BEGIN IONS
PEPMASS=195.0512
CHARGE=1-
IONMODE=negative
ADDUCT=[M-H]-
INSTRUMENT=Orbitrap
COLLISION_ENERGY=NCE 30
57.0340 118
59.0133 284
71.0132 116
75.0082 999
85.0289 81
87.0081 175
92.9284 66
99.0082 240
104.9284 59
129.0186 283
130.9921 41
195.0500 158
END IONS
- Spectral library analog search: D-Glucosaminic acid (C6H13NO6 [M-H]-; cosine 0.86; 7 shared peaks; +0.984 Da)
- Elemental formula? C6H12O7
- Marker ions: 59.0133 = acetate or sugar cross-ring ion
- Chemical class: Organic oxygen compounds > Organooxygen compounds > Carbohydrates and carbohydrate conjugates
- How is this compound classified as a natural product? Carbohydrates; Saccharides; Monosaccharides
- What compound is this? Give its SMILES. O=C(O)C(O)C(O)C(O)C(O)CO
- Name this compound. gluconic acid
- Organism(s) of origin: Escherichia coli, Arabidopsis thaliana, Vicia faba and 5 more
